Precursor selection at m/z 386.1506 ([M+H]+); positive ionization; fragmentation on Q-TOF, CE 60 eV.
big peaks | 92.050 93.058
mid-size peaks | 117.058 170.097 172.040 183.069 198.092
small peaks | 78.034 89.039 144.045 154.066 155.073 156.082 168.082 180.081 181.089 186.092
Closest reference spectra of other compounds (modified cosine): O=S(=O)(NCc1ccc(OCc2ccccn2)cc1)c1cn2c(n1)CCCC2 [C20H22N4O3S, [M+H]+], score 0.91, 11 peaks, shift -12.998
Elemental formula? C23H19N3O3
Top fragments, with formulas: 198.092 C13H12NO+, 183.069 C12H9NO+, 172.040 C10H6NO2+, 93.058 C6H7N+, 92.050 C6H6N+
Any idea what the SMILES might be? O=C(NCc1ccc(OCc2ccccn2)cc1)c1c[nH]c(=O)c2ccccc12
